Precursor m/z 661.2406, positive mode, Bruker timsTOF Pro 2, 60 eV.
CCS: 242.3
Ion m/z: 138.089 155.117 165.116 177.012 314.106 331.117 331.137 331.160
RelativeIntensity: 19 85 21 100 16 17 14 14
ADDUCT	[2M+H]+
NEUTRAL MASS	330.1150
FORMULA	C16H18N4O2S
PRECURSOR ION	C32H37N8O4S2+
FRAGMENTS	177.012 C8H5N2OS+, 155.117 C8H15N2O+
RDBE	10
SMILES	n1[nH]cc(C(=O)N2CC3CCCC3(C(N)=O)C2)c1-c1ccsc1
